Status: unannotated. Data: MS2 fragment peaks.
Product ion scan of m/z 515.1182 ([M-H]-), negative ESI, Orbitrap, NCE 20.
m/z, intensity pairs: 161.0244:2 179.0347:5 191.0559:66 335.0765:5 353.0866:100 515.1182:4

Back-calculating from [M-H]-, 515.1182 + 1.0073 yields a neutral mass of 516.1255 Da.
Candidate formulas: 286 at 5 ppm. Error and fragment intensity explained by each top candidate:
C22H16N10O6 +0.1 ppm, 100%
C26H25FO8S +0.1 ppm, 100%
C24H19F3N4O6 -0.4 ppm, 100%
C18H21FN6O11 +0.5 ppm, 100%
C25H24O12 -2.5 ppm, 100%
Tie-break: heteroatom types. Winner C25H24O12 (-2.5 ppm, RDBE 14); runner-up C22H16N10O6 needs more element kinds.
Here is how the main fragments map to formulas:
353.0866 C16H17O9-, loss of a caffeoyl unit (C9H6O3)
335.0765 C16H15O8-, loss of C9H8O4
191.0559 C7H11O6-, loss of C18H12O6; quinate
179.0347 C9H7O4-, loss of C16H16O8; caffeate
Bond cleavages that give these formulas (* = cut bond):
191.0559 *OC1CC(O*)(C(=O)O)CC(O)C1O
Matched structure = Cynarin, C25H24O12, O=C(C=Cc1ccc(O)c(O)c1)OC1CC(OC(=O)C=Cc2ccc(O)c(O)c2)(C(=O)O)CC(O)C1O
NP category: Shikimates and Phenylpropanoids > Phenylpropanoids (C6-C3)
Isolated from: Echinacea angustifolia, Cynara cardunculus, Echinacea purpurea and others
